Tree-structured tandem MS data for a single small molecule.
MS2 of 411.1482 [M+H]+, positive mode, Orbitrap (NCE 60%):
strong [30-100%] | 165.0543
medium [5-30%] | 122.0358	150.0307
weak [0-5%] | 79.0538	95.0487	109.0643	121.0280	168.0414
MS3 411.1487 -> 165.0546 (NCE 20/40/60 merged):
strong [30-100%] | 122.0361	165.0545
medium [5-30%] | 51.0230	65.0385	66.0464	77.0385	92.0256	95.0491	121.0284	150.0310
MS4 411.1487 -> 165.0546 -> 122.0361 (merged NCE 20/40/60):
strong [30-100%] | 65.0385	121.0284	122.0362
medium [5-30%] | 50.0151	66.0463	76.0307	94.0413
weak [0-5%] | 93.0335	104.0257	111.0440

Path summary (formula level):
C21H23N4O3S+ -(C12H14N4S)-> C9H9O3+ -(C2H3O)-> C7H6O2+
Formula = C21H22N4O3S
Smiles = COc1cccc(C(=O)N2CCN(c3ccc(-c4cccs4)nn3)CC2)c1OC
